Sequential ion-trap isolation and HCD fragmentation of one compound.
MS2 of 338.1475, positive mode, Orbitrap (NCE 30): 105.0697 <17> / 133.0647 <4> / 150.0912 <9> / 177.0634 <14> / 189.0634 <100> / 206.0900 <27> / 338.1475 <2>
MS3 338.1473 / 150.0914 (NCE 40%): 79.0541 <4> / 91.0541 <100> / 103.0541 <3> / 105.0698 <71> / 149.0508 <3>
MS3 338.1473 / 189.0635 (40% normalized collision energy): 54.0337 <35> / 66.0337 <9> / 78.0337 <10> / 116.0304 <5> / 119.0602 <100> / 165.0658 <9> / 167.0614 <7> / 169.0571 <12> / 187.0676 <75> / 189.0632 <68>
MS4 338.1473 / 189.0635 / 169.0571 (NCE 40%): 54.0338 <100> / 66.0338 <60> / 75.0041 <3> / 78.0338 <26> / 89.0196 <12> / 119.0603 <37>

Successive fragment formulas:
C17H19F3N3O+, minus C8H7F3N2 gives C9H12NO+
C17H19F3N3O+, minus C9H11NO gives C8H8F3N2+, minus FH gives C8H7F2N2+
{"adduct": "[M+H]+", "formula": "C17H18F3N3O", "smiles": "Cc1cc(C(F)(F)F)nc(CCNC(=O)CCc2ccccc2)n1"}
